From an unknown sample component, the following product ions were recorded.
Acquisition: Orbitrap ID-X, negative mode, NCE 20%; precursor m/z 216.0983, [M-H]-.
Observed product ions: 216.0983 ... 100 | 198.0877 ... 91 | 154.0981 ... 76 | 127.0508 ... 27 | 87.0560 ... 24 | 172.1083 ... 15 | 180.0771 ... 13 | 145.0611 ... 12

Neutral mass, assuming [M-H]-: 216.0983 + 1.0073 = 217.1056 Da.
Within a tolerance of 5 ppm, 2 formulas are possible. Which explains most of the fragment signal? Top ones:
C8H15N3O4 -3.1 ppm, 95%
C9H16FN3S +3.1 ppm, 0%
Evidence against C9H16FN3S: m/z 198.0877 is matched only by C8H12N3O3- from C8H15N3O4.
Note: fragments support C8H15N3O4 best. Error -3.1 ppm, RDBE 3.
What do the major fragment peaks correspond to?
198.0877 C8H12N3O3-, loss of water (H2O)
172.1083 C7H14N3O2-, loss of carbon dioxide (CO2)
154.0981 C7H12N3O-, loss of CH2O3
127.0508 C5H7N2O2-, loss of C3H7NO2
87.0560 C3H7N2O-, loss of pyroglutamic acid (C5H7NO3)
Pieces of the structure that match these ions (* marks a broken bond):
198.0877 *C(=O)C(CCC(N)=O)NC(=O)C(C)N
172.1083 *C(CCC(N)=O)NC(=O)C(C)N
87.0560 *NC(=O)C(C)N
These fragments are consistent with l-Alanyl-l-glutamine, C8H15N3O4 (NC(C)C(=O)NC(CCC(N)=O)C(=O)O).
